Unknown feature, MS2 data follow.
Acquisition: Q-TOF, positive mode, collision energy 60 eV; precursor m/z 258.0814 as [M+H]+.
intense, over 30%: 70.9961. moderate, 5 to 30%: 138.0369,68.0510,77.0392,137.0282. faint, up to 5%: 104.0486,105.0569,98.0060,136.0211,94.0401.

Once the [M+H]+ adduct is accounted for, M = 258.0814 - 1.0073 = 257.0741 Da.
Within 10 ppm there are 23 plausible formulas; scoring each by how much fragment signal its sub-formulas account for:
C9H12FN5OS -2.1 ppm, 100%
C6H10F3N5O3 +2.1 ppm, 99%
C12H11N5S +2.4 ppm, 100%
C11H16ClN3S -4.8 ppm, 100%
C11H15NO4S +7.6 ppm, 100%
Rather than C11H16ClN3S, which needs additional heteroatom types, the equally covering C12H11N5S is selected (+2.4 ppm, RDBE 10).
Sub-formulas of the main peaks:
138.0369 C7H8NS+, loss of C5H4N4
137.0282 C7H7NS+, loss of C5H5N4
Identified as N#Cc1cncnc1NCc1csc(C2CC2)n1 (molecular formula C12H11N5S).
